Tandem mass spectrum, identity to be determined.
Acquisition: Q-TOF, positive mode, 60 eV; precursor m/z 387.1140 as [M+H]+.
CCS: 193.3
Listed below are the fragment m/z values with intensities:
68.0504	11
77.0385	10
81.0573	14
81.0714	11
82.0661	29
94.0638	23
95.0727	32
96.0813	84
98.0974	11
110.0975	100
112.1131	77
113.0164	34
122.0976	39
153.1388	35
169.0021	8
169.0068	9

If [M+H]+ is correct, the neutral compound is 387.1140 - 1.0073 = 386.1067 Da.
Mass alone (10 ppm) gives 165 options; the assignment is C17H23ClN2O4S, error 0.0 ppm, RDBE 7.
So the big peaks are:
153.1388 C9H17N2+, loss of C8H7ClO4S
122.0976 C8H12N+, loss of C9H12ClNO4S
112.1131 C7H14N+, loss of C10H10ClNO4S
110.0975 C7H12N+, loss of C10H12ClNO4S
96.0813 C6H10N+, loss of C11H14ClNO4S
This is 5-chloro-2-methyl-3-({7-methyl-2,7-diazaspiro[4.5]decan-2-yl}sulfonyl)benzoic acid (C17H23ClN2O4S): C1CCN(C)CC12CCN(S(=O)(=O)c1cc(Cl)cc(C(=O)O)c1C)C2
